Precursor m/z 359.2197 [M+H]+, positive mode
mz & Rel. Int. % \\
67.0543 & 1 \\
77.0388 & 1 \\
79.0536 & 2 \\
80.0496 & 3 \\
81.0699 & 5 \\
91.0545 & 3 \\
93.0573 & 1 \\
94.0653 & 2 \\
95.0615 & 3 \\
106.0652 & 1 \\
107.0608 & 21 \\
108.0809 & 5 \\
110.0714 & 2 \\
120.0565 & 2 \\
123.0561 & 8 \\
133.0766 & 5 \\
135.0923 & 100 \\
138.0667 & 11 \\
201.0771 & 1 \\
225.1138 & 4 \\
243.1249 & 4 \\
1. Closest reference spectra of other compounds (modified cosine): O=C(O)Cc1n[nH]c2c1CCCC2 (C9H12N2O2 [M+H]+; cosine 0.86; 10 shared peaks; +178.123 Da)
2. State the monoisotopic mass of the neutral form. 358.2117
3. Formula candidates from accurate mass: C18H26N6O2 (+2.0 ppm), C23H28F2O (+4.5 ppm), C15H32F2N2O3S (+6.3 ppm), C14H32ClFN4O3 (-6.3 ppm), C15H30N6O2S (-7.5 ppm); 41 CHNOPSFCl formulas within 10 ppm
4. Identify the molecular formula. C18H26N6O2
5. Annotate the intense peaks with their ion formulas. 138.0667 C6H8N3O+; 135.0923 C8H11N2+; 133.0766 C8H9N2+; 123.0561 C6H7N2O+; 107.0608 C6H7N2+
6. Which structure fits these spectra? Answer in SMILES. Cn1cc(CN2CCC(O)C2)c(C(=O)NCc2[nH]nc3c2CCCC3)n1
7. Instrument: Bruker timsTOF Pro 2
8. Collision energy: 60 eV
9. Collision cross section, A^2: 196.7
